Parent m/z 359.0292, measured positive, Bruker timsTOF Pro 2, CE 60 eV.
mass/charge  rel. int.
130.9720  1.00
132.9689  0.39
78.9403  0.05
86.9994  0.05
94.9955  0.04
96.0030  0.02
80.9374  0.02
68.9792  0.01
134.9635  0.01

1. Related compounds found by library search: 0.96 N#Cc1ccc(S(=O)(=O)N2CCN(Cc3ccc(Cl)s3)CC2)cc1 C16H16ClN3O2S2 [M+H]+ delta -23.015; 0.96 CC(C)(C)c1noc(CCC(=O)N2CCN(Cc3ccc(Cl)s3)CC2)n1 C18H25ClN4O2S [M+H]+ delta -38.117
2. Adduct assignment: [M+H]+
3. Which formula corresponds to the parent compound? C14H15ClN2O3S2
4. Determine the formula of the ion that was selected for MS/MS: C14H16ClN2O3S2+
5. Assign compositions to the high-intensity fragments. 130.9720 C5H4ClS+, 94.9955 C5H3S+
6. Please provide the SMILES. O=c1ccc(S(=O)(=O)N2CCCC2)cn1Cc1sccc1Cl
